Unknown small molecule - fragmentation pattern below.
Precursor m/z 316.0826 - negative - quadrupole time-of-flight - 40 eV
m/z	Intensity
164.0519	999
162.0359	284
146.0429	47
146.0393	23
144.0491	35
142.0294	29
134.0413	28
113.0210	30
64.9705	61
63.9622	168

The [M-H]- assignment implies a neutral mass of 316.0826 + 1.0073 = 317.0899 Da.
Elemental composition C14H17F2NO3S (+0.5 ppm, RDBE 6), picked from 53 formulas within 10 ppm.
Top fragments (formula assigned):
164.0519 C9H7FNO-, loss of C5H9FO2S
162.0359 C9H5FNO-, loss of C5H11FO2S
144.0491 C6H10NOS-, loss of C8H6F2O2
113.0210 C6H3F2-, loss of C8H13NO3S
64.9705 HO2S-, loss of C14H15F2NO
63.9622 O2S-, loss of C14H16F2NO
Each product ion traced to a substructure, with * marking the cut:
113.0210 *c1cc(F)ccc1F
The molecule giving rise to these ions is O=C(CCc1cc(F)ccc1F)NCC1CCS(=O)(=O)C1 (C14H17F2NO3S).
